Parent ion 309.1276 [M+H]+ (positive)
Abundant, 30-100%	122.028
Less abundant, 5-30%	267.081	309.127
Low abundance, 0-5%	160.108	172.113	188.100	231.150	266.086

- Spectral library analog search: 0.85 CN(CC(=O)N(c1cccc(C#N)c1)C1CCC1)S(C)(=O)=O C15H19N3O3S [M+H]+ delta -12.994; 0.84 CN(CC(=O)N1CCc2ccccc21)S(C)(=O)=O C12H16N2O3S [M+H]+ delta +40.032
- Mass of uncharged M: 308.1195
- Elemental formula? C15H20N2O3S
- Label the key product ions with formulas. 267.081 C12H15N2O3S+; 266.086 C13H16NO3S+; 122.028 C3H8NO2S+
- NEUTRAL_LOSSES: C3H6 (propene) to 267.081
- Canonical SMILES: C#Cc1cccc(N(C(=O)CN(C)S(C)(=O)=O)C(C)C)c1
- Instrument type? Bruker timsTOF Pro 2
- Collision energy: 20 eV
- Collision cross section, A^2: 170.1
